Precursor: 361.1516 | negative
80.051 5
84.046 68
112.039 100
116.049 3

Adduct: [M+HCOO]-
Neutral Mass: 316.1535
Formula: C16H20N4O3
Fragments: 112.039 C5H6NO2-, 84.046 C4H6NO-, 80.051 C5H6N-
Groups: amide, lactam, pyridine
Smiles: CNC(=O)C1CC(=O)N(C2CN(C(=O)c3cncc(C)c3)C2)C1
Instrument: Bruker timsTOF Pro 2
Collision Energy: 60 eV
Ccs: 185.5
